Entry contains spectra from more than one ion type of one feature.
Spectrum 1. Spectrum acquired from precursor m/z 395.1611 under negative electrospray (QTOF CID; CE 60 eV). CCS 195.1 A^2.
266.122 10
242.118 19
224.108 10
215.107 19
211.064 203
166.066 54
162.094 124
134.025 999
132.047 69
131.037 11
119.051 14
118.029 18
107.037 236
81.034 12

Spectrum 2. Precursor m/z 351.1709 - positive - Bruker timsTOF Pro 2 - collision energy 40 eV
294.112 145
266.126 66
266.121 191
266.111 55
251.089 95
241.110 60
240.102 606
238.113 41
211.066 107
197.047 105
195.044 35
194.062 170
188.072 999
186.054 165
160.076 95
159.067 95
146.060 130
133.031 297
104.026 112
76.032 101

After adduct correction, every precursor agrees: 350.1629 from 395.1611 as [M+HCOO]-; 350.1636 from 351.1709 as [M+H]+.
Deduce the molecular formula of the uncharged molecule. C21H22N2O3
Product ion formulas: from the [M+H]+ precursor, 294.112 C18H16NO3+; 240.102 C15H14NO2+; 194.062 C13H8NO+; 188.072 C11H10NO2+; 186.054 C11H8NO2+
Putative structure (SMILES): c1(C(=O)N2CC(C)(C)Oc3ccccc32)cccc(C(=O)NC2CC2)c1
